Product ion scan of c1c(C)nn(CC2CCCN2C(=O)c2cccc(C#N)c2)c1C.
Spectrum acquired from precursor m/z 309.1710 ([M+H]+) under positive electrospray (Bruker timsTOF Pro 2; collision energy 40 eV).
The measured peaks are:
[102.034, 0.12] [C7H4N+]
[130.029, 1.00] [C8H4NO+]
[143.061, 0.03] [C9H7N2+]
[213.103, 0.46] [C13H13N2O+]
CCS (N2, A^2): 179.3
